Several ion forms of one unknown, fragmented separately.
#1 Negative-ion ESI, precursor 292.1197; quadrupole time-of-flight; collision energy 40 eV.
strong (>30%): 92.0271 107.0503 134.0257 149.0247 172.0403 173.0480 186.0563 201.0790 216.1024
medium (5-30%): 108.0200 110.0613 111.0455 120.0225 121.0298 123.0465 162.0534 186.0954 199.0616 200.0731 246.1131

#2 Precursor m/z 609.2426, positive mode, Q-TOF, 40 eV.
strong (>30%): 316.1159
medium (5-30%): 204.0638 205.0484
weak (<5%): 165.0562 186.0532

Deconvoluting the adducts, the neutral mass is 293.1270 from 292.1197 as [M-H]-, 293.1267 from 609.2426 as [2M+Na]+.
formula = C15H19NO5
fragments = from the [M-H]- precursor, 216.1024 C13H14NO2-; 172.0403 C10H6NO2-; 149.0247 C8H5O3-; 107.0503 C7H7O-; 92.0271 C6H4O-
smiles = COc1ccc(C(=O)NC2(C(=O)O)CCCC2)c(OC)c1
